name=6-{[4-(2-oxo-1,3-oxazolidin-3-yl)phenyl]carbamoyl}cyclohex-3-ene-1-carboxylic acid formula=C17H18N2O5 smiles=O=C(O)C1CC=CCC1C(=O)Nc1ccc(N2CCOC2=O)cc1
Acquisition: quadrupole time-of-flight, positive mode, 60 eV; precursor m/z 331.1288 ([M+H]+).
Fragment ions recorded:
tall (above 30% of base peak): 133.0769 [C8H9N2+]
medium (5-30%): 77.0389 [C6H5+] / 79.0546 [C6H7+] / 91.0424 [C6H5N+] / 93.0580 [C6H7N+] / 106.0658 [C7H8N+] / 118.0530 [C7H6N2+] / 177.0657 [C9H9N2O2+]
